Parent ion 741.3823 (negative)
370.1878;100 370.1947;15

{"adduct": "[2M-H]-", "neutral_mass": "371.1957", "formula": "C19H25N5O3", "instrument": "Bruker timsTOF Pro 2", "collision_energy": "40 eV", "ccs": "282.8"}
